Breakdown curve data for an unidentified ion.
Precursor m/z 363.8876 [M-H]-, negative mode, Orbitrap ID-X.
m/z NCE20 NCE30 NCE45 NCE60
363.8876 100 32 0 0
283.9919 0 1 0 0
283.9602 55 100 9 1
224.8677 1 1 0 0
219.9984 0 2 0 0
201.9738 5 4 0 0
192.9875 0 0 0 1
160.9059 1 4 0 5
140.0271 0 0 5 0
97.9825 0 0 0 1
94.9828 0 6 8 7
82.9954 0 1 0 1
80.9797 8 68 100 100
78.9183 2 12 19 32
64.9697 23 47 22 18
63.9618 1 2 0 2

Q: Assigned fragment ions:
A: 283.9602 C11H7ClNO2S2-; 78.9183 Br-; 64.9697 HO2S-
Q: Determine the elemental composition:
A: C11H9BrClNO2S2
Q: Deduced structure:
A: O=S(=O)(NCc1ccc(Cl)cc1)c1ccc(Br)s1
Q: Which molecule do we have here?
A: 5-bromo-N-(4-chlorobenzyl)-2-thiophenesulfonamide
